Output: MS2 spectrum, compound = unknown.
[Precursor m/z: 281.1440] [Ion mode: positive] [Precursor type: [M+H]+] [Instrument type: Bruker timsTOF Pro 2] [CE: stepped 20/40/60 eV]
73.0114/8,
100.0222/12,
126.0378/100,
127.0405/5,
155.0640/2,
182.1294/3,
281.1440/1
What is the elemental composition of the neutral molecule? C13H20N4OS. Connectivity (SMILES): o1nc(C(C)(C)C)nc1CNC(C)c1nc(C)cs1.
